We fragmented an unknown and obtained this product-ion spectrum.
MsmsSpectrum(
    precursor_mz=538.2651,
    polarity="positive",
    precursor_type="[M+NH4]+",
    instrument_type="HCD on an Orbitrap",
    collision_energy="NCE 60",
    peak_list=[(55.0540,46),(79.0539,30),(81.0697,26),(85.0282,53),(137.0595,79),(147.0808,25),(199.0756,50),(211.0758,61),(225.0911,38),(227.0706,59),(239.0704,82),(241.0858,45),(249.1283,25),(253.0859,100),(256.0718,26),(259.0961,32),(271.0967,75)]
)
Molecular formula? C27H36O10. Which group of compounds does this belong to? Cyclic diarylheptanoids. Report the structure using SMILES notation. COc1c2cc(c(OC3OC(CO)C(O)C(O)C3O)c1OC)CCCCC(O)CCc1ccc(O)c-2c1. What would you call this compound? Myricanol-15-glucoside. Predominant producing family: Myricaceae.
